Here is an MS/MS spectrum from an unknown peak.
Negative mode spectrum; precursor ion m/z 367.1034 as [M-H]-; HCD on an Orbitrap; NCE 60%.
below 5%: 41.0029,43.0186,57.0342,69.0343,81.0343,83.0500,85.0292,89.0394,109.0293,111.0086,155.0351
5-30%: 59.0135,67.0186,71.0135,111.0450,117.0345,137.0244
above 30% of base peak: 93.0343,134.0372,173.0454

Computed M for [M-H]-: 367.1034 + 1.0073 = 368.1107
The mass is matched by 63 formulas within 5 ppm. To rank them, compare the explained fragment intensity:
C17H20O9 -0.2 ppm, 100%
C13H16F4N4O4 -0.2 ppm, 100%
C11H13FN10O4 +0.4 ppm, 100%
C15H22F2O6S +0.4 ppm, 100%
Result: C17H20O9 (-0.2 ppm, RDBE 8). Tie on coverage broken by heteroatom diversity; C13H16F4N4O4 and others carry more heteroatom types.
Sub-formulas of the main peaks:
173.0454 C7H9O5-, loss of C10H10O4
134.0372 C8H6O2-, loss of C9H13O7
111.0450 C6H7O2-, loss of C11H12O7
93.0343 C6H5O-, loss of C11H14O8
67.0186 C4H3O-, loss of C13H16O8
Possible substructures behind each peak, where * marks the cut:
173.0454 *C1C(O)CC(O)(C(=O)O)CC1O
134.0372 *C=Cc1ccc(O)c(O*)c1
111.0450 *Oc1cc(*)ccc1O
93.0343 *c1ccc(O)c(*)c1
Natural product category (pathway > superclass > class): Shikimates and Phenylpropanoids > Phenylpropanoids (C6-C3) > Cinnamic acids and derivatives
What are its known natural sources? Coffea canephora, Coffea arabica
Assigned: 4-Feruloylquinic acid / C17H20O9 / COc1cc(C=CC(=O)OC2C(O)CC(O)(C(=O)O)CC2O)ccc1O
